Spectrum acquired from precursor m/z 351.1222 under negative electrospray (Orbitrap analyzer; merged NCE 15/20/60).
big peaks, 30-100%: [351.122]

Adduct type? [M+Cl]-
Determine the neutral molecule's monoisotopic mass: 316.1535
What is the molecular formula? C16H20N4O3
